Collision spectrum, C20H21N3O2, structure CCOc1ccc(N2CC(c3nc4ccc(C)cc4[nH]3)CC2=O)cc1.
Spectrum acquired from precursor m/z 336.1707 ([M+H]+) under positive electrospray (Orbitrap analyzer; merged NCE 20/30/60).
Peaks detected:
m/z 94.041 intensité 3 "C6H6O+"
m/z 95.049 intensité 2 "C6H7O+"
m/z 122.060 intensité 63 "C7H8NO+"
m/z 145.076 intensité 15 "C9H9N2+"
m/z 150.091 intensité 100 "C9H12NO+"
m/z 159.092 intensité 5 "C10H11N2+"
m/z 187.086 intensité 59 "C11H11N2O+"
m/z 336.170 intensité 50 "C20H22N3O2+"
